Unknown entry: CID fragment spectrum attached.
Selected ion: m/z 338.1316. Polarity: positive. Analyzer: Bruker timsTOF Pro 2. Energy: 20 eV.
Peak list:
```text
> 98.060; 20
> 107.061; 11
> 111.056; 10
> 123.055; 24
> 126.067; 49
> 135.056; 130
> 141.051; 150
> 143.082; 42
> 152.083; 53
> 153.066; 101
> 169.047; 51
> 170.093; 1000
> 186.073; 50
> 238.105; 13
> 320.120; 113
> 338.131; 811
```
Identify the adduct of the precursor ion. [M+H]+
Anyone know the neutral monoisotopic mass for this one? 337.1238
What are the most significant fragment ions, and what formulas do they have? 320.120 C16H16F2N3O2+; 141.051 C8H7F2+; 135.056 C7H7N2O+
Composition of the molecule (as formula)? C16H17F2N3O3
What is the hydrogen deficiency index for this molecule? 9
2D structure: O=C(CCc1cc(F)ccc1F)NC1COCC1Oc1cn[nH]c1
